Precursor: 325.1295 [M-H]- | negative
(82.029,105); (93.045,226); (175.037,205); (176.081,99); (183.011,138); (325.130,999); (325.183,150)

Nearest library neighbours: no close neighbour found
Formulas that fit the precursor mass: C14H24F2O4S (+1.3 ppm), C9H22N6O5S (-1.4 ppm), C17H26O2S2 (-2.0 ppm), C17H18N4O3 (-3.4 ppm); 25 CHNOPSFCl formulas within 5 ppm
Determine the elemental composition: C17H18N4O3
Determine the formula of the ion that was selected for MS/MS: C17H17N4O3-
Fragment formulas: 176.081 C9H10N3O-, 175.037 C8H5N3O2-, 93.045 C5H5N2-, 82.029 C4H4NO-
Rings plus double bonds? 11
Give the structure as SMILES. c1ncccc1NC(=O)CN1CCN(c2ccccc2OC)C1=O
Instrument: Orbitrap ID-X
Energy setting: merged NCE 20/45/60
